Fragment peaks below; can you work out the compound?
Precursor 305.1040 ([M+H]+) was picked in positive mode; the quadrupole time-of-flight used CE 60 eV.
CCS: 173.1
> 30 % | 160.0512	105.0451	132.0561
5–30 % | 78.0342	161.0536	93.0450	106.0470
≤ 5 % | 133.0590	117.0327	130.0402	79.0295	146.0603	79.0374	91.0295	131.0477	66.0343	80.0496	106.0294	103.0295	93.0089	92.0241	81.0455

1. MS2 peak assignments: 160.0512 C8H6N3O+; 132.0561 C7H6N3+
2. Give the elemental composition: C17H12N4O2
3. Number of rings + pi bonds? 14
4. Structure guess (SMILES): Cc1ccn2ncc(C(=O)Oc3cnc4ccccc4c3)c2n1
5. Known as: quinolin-3-yl 5-methylpyrazolo[1,5-a]pyrimidine-3-carboxylate
